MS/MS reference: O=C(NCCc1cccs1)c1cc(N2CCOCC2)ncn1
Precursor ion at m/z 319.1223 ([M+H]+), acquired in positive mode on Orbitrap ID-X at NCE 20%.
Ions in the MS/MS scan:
111.0262   0.24 "C6H7S+"
209.1033   0.24 "C9H13N4O2+"
221.1033   0.05 "C10H13N4O2+"
319.1221   1.00 "C15H19N4O2S+"
